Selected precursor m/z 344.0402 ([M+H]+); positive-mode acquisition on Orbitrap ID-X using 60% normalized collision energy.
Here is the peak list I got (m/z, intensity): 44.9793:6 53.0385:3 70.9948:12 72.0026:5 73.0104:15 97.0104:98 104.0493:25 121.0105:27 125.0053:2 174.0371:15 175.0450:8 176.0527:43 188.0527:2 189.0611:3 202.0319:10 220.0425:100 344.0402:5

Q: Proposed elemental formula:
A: C17H13NO3S2
Q: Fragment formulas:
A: 220.0425 C11H10NO2S+; 176.0527 C10H10NS+; 97.0104 C5H5S+
Q: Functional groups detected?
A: ester; ketone; benzene ring; thiophene; thiazole
Q: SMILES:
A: Cc1nc(-c2ccccc2)sc1C(=O)OCC(=O)c1cccs1
